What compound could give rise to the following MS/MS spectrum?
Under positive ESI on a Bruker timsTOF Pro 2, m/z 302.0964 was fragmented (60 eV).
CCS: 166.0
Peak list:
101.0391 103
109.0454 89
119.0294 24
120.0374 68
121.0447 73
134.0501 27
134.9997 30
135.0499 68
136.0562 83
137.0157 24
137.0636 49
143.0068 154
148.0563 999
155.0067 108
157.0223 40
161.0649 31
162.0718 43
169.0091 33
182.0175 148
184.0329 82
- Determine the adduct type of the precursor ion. [M+H]+
- Neutral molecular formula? C14H17ClFNO3
- Output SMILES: CCC(C(=O)O)N1CCOC(c2ccc(F)cc2Cl)C1
